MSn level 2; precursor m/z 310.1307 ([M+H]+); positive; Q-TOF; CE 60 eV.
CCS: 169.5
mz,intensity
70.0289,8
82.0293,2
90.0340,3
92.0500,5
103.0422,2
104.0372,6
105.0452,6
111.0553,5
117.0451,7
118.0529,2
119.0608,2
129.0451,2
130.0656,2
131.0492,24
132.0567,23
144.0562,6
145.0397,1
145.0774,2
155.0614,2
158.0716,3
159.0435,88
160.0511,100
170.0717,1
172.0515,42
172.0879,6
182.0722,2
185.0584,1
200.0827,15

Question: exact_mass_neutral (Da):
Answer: 309.1226
Question: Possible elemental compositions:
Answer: C16H15N5O2 (+2.7 ppm), C12H21ClFN3O3 (-6.9 ppm), C13H19N5O2S (-8.2 ppm); 32 CHNOPSFCl formulas within 10 ppm
Question: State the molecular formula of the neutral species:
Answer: C16H15N5O2
Question: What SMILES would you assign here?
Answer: COc1cc(C(=O)Nc2nc3ccccc3n2C2CC2)ncn1
Question: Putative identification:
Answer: N-(1-cyclopropyl-1H-1,3-benzodiazol-2-yl)-6-methoxypyrimidine-4-carboxamide
